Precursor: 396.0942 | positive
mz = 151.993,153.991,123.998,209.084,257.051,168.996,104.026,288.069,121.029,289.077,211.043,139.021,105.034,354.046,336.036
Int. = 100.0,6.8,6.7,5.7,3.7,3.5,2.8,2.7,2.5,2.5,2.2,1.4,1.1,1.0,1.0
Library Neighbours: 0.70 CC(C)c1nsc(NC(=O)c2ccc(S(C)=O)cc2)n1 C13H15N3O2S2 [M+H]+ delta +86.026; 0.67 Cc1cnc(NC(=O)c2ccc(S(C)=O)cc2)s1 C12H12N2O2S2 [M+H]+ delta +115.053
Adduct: [M+H]+
Candidate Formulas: C18H21NO5S2 (+2.0 ppm), C12H23F2NO7S2 (-3.7 ppm), C17H24Cl2FNO2S (-5.0 ppm); 169 CHNOPSFCl formulas within 10 ppm
Formula: C18H21NO5S2
Smiles: O=C(c1ccc(S(=O)(=O)C(C)C)cc1)N(C)c1ccc(S(C)(=O)=O)cc1
Name: N-(4-methanesulfonylphenyl)-N-methyl-4-(propane-2-sulfonyl)benzamide
Instrument: Bruker timsTOF Pro 2
Collision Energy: 40 eV
Ccs: 180.8
